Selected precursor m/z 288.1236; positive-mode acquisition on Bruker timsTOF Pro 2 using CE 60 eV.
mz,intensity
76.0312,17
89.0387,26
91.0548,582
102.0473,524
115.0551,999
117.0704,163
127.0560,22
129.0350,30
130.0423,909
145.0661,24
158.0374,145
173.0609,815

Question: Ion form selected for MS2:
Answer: [M+H]+
Question: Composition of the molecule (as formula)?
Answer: C16H17NO4
Question: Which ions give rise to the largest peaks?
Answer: 173.0609 C11H9O2+, 130.0423 C9H6O+, 115.0551 C9H7+, 102.0473 C8H6+, 91.0548 C7H7+
Question: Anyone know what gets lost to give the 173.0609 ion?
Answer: C5H9NO2
Question: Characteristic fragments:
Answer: 91.0548 = benzyl/tropylium
Question: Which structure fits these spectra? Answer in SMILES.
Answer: CCc1ccc2occ(C(=O)NC3CC(C)OC3=O)c2c1
Question: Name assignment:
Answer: 5-ethyl-N-(5-methyl-2-oxooxolan-3-yl)-1-benzofuran-3-carboxamide
